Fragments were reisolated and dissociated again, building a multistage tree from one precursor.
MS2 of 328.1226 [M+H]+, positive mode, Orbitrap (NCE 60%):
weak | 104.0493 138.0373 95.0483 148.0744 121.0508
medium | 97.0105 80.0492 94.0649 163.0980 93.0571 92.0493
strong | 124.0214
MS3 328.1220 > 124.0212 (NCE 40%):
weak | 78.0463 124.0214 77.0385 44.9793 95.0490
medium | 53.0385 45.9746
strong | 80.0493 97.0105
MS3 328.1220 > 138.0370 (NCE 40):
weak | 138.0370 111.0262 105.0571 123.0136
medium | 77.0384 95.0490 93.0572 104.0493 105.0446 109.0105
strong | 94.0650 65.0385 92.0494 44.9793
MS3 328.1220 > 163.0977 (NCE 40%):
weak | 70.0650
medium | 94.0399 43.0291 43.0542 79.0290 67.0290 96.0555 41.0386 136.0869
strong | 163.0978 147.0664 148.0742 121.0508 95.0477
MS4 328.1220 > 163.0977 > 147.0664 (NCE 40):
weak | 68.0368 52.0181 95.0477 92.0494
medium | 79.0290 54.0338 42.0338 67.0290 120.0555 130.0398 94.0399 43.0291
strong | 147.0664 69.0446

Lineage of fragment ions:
C16H18N5OS+ -(C9H10N4O)-> C7H8NS+
C16H18N5OS+ -(C8H7NOS)-> C8H11N4+ -(CH4)-> C7H7N4+
FORMULA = C16H17N5OS
SMILES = CC(C)c1nnc2ccc(SCC(=O)Nc3ccccc3)nn12
